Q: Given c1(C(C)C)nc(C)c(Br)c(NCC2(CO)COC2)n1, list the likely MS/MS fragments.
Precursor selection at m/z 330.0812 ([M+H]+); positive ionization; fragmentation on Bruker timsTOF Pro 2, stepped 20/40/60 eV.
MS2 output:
weak (up to 5%) at m/z 143.945, 284.039.
medium (5 to 30%) at m/z 129.929, 170.956, 213.003.
strong (over 30%) at m/z 242.029, 330.082.
